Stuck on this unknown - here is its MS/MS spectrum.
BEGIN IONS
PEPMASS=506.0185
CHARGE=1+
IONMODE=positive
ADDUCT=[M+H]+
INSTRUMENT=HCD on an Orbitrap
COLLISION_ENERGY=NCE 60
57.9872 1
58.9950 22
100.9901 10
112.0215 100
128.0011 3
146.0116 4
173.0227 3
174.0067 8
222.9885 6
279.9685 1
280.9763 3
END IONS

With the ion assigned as [M+H]+, the free molecule has mass 506.0185 - 1.0073 = 505.0112.
255 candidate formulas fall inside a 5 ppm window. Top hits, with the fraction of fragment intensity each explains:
C18H17Cl2N3O8S -0.2 ppm, 100%
C14H20NO13PS2 -0.3 ppm, 100%
C17H11N7O8S2 +0.3 ppm, 100%
C17H12Cl2F3N7O2S +2.0 ppm, 100%
Equal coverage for C17H12Cl2F3N7O2S and C17H11N7O8S2 in the MS/MS; the formula we report is C17H12Cl2F3N7O2S (+2.0 ppm, RDBE 13).
Formulas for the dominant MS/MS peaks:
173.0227 C5H6ClN4O+, loss of C12H7ClF3N3OS
112.0215 C5H6NS+, loss of C12H7Cl2F3N6O2
Matched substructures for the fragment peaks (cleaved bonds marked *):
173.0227 *NC(=O)c1ncnc(N)c1Cl
112.0215 *c1cnc(C(*)C)s1
What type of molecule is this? Diazines / Pyrimidines and pyrimidine derivatives
Candidate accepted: C(=O)(NC(C)c1ncc(C(=O)Nc2cc(C(F)(F)F)c(Cl)cn2)s1)c1ncnc(N)c1Cl, C17H12Cl2F3N7O2S.
